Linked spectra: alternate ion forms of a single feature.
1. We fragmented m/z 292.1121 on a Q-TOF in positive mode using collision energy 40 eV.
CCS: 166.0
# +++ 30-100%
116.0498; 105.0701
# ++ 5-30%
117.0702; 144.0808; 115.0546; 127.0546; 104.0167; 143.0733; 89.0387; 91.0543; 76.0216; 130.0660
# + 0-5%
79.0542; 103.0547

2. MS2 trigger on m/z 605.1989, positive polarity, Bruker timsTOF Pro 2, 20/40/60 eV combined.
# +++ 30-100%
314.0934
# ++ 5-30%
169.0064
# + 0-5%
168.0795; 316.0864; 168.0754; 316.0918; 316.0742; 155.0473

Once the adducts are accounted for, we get 291.1048 from 292.1121 as [M+H]+; 291.1048 from 605.1989 as [2M+Na]+.
Formula: C14H17N3O2S
Fragments: from the [M+H]+ precursor, 117.0702 C9H9+, 105.0701 C8H9+, 104.0167 C3H6NOS+, 91.0543 C7H7+, 89.0387 C7H5+
Smiles: CNC(=O)CSc1nnc(CC(C)c2ccccc2)o1
Name: N-methyl-2-{[5-(2-phenylpropyl)-1,3,4-oxadiazol-2-yl]sulfanyl}acetamide
